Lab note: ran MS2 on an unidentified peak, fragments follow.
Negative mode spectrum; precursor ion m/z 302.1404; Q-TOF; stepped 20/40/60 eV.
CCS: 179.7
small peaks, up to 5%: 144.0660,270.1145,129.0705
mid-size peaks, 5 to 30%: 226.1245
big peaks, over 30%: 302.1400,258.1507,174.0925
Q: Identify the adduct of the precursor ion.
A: [M-H]-
Q: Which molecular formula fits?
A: C17H21NO4
Q: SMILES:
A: COC1(C(=O)O)CCN(C(=O)C2CCc3ccccc3C2)C1
